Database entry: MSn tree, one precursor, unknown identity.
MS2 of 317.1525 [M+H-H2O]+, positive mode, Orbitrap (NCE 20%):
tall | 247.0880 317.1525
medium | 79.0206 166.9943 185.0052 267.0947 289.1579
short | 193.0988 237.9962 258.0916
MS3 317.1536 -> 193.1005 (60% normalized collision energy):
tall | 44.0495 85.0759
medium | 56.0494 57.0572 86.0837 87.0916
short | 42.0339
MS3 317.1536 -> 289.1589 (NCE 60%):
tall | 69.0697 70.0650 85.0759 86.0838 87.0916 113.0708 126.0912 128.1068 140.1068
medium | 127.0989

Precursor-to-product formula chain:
C14H25N2O4S+ -(C7H8O2)-> C7H17N2O2S+
C14H25N2O4S+ -(CO)-> C13H25N2O3S+
1. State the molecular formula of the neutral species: C14H26N2O5S
2. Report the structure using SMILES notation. CCCS(=O)(=O)N1CCN(C(=O)CC(C)(C)CC(=O)O)CC1
